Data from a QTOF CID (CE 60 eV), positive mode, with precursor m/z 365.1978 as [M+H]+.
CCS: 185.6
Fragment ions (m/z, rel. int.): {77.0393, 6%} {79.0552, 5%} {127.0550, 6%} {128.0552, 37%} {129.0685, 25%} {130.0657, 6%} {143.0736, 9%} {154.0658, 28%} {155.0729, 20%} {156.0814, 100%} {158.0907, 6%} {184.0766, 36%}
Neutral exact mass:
364.1899
Which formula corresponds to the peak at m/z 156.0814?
C11H10N+
Determine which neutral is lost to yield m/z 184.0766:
C9H15N3O
Signature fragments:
77.0393 = phenyl
MolecularFormula:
C21H24N4O2
What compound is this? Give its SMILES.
CCc1cnc2ccccc2c1C(=O)NC1CC(Cn2cccn2)CC1O
Which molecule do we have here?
rac-3-ethyl-N-[(1R,2R)-2-hydroxy-4-[(1H-pyrazol-1-yl)methyl]cyclopentyl]quinoline-4-carboxamide
